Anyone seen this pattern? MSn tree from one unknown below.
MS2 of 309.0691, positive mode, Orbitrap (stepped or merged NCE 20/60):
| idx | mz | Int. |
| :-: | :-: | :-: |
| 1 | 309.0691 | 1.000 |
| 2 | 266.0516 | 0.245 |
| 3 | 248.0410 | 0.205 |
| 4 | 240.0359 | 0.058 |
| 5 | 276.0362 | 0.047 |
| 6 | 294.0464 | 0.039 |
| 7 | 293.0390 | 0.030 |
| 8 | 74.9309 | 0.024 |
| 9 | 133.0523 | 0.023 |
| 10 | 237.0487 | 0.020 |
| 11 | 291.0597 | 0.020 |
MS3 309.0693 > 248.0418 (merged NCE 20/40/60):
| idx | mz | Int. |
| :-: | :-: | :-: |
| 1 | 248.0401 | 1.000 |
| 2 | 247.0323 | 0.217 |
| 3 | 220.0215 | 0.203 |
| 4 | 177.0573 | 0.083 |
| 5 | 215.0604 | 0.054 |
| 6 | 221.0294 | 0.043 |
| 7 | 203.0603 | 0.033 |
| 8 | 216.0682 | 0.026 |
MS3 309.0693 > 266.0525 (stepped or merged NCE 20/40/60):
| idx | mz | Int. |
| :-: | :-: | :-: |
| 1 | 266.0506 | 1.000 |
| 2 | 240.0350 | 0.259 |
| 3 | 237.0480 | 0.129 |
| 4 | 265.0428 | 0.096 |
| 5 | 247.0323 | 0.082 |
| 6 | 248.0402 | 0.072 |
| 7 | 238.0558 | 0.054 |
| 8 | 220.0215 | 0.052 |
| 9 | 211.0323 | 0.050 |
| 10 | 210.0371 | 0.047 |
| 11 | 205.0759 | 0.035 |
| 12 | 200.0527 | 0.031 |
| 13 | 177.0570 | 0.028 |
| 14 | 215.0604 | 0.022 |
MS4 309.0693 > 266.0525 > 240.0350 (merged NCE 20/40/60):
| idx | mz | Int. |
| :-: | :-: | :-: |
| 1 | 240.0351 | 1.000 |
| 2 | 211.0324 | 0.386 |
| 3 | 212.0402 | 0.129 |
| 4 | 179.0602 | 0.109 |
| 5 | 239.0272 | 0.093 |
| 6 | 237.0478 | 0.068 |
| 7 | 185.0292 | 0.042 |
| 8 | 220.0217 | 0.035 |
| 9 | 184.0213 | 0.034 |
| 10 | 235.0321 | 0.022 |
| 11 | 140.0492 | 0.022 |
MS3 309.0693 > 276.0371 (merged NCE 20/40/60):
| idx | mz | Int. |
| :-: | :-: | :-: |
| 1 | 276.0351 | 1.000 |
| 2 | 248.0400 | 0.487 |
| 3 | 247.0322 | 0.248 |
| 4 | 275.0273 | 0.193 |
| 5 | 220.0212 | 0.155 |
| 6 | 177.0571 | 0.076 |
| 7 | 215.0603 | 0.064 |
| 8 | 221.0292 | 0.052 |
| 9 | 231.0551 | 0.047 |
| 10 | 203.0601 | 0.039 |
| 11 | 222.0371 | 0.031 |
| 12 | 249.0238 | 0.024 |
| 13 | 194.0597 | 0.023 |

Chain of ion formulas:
C17H13N2O2S+ -(C2H5O2)-> C15H8N2S+
C17H13N2O2S+ -(C2H3O)-> C15H10N2OS+ -(C2H2)-> C13H8N2OS+
C17H13N2O2S+ -(CH5O)-> C16H8N2OS+
Precursor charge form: [M+H]+. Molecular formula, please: C17H12N2O2S. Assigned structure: COc1cccc(-c2cc(-c3cccs3)c(C#N)c(=O)[nH]2)c1.
